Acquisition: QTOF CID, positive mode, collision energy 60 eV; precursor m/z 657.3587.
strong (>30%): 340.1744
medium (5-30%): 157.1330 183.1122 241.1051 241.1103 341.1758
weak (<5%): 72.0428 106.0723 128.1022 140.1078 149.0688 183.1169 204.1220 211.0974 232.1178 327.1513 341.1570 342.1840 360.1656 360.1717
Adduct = [2M+Na]+
Neutral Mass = 317.1852
Formula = C16H23N5O2
Name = N-{2-[5-(3-cyclohexyl-1H-pyrazol-5-yl)-1,2,4-oxadiazol-3-yl]propan-2-yl}acetamide
Smiles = CC(=O)NC(C)(C)c1noc(-c2cc(C3CCCCC3)n[nH]2)n1
